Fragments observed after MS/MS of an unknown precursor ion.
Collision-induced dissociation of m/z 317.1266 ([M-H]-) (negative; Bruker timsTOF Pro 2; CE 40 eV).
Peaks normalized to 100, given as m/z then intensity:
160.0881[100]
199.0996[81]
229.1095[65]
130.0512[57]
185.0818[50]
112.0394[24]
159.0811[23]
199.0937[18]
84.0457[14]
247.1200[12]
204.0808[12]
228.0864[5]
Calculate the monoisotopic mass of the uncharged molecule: 318.1328. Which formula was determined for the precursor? C15H17N4O4-. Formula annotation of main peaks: 247.1200 C12H15N4O2-, 229.1095 C12H13N4O-, 199.0996 C11H11N4-, 160.0881 C9H10N3-, 130.0512 C5H8NO3-, 112.0394 C5H6NO2-, 84.0457 C4H6NO-. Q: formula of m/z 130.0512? C5H8NO3-. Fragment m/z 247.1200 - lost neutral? C3H2O2. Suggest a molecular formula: C15H18N4O4. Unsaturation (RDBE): 9. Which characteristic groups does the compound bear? carboxylic acid; amide; morpholine; pyrazole; pyrimidine. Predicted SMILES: O=C(c1c(C)nn2c(C)cc(C)nc12)N1CCOC(C(=O)O)C1.
